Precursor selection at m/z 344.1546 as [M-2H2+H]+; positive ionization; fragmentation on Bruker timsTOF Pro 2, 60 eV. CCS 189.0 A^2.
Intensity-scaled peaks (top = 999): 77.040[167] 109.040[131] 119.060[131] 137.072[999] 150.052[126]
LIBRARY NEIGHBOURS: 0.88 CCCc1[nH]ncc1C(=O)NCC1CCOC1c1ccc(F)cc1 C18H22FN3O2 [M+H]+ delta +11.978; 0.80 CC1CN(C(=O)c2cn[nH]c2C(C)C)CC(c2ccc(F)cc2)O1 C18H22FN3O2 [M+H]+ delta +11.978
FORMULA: C17H25N5OS
NAME: N-{4-[(azepan-1-yl)methyl]-1,3-thiazol-2-yl}-3-ethyl-1-methyl-1H-pyrazole-5-carboxamide
SMILES: CCc1cc(C(=O)Nc2nc(CN3CCCCCC3)cs2)n(C)n1
